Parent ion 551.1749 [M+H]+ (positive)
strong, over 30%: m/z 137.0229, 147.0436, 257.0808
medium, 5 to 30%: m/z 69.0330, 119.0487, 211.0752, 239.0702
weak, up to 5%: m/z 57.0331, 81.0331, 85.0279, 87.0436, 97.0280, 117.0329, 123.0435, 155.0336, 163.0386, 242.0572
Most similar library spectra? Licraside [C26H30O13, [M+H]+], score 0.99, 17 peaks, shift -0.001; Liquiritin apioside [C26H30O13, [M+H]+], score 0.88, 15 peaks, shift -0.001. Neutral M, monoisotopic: 550.1686. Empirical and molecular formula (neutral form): C26H30O13. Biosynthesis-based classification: Shikimates and Phenylpropanoids > Flavonoids. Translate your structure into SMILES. O=C(C=Cc1ccc(OC2OC(CO)C(O)C(O)C2OC2OCC(O)(CO)C2O)cc1)c1ccc(O)cc1O. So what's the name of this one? Isoliquiritin apioside. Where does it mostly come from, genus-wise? Glycyrrhiza. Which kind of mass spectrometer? Orbitrap ID-X. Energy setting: NCE 60.
